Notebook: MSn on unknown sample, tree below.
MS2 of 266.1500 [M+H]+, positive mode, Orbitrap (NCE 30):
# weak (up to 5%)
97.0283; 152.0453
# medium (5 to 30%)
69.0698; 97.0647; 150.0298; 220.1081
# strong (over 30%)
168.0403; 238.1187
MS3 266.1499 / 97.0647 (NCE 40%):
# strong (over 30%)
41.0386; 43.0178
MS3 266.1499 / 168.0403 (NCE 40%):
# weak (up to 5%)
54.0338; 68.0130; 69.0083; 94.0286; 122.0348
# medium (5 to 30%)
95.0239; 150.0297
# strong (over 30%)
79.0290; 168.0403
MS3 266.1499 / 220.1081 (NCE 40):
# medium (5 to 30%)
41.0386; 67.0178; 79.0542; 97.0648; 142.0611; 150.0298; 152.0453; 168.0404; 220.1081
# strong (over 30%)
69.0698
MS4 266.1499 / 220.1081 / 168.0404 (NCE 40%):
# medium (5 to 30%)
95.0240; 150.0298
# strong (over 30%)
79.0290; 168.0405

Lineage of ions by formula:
C13H20N3O3+, minus C7H11N3O2 gives C6H9O+
C13H20N3O3+, minus C7H14 gives C6H6N3O3+
C13H20N3O3+, minus C2H6O gives C11H14N3O2+
Assigned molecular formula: C13H19N3O3. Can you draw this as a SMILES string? CCOC(=O)c1[nH]nc(NC(=O)C(C)C2CC2)c1C.
